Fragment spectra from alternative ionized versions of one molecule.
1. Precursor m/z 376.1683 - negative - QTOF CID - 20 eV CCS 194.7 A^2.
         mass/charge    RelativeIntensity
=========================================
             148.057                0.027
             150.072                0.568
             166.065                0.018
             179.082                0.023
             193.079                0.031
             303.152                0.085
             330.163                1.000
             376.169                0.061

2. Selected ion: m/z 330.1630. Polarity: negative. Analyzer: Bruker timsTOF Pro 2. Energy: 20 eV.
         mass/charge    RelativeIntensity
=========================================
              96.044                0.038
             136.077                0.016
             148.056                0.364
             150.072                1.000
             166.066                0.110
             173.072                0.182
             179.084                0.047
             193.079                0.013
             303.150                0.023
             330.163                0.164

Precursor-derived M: 331.1701 from 376.1683 as [M+HCOO]-, 331.1703 from 330.1630 as [M-H]-.
{"formula": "C18H22FN3O2", "fragments": "from the [M+HCOO]- precursor, 330.163 C18H21FN3O2-; 303.152 C17H20FN2O2-; 193.079 C10H10FN2O-; 150.072 C9H9FN-", "smiles": "CCC(NC(=O)NC1CC1c1cccc(F)c1)c1c(C)noc1C"}
